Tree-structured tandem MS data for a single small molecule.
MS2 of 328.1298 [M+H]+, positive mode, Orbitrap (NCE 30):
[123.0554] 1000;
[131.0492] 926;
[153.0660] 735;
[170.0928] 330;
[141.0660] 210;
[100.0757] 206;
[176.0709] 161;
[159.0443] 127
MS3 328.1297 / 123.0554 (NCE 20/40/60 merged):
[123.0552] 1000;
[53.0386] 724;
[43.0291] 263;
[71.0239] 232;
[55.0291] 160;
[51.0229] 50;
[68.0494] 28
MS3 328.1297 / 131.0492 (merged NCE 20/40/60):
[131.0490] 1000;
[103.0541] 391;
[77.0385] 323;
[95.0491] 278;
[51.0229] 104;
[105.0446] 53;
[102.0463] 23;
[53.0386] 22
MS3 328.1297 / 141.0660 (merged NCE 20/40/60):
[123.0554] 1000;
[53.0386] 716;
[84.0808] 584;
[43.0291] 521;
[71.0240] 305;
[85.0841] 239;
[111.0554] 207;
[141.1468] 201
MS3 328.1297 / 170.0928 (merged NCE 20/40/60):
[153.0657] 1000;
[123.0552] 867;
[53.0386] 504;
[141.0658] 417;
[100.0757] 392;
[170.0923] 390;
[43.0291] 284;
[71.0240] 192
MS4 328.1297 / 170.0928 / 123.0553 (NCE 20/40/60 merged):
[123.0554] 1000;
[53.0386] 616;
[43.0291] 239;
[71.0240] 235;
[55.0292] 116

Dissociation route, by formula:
C17H18N3O4+, minus C11H11NO3 gives C6H7N2O+
C17H18N3O4+, minus C8H11N3O3 gives C9H7O+
C17H18N3O4+, minus C11H9NO2 gives C6H9N2O2+
C17H18N3O4+, minus C10H6O2 gives C7H12N3O2+, minus CH5NO gives C6H7N2O+
formula	C17H17N3O4
smiles	O=C(Cc1coc2ccccc12)NC1(c2ncon2)CCOCC1
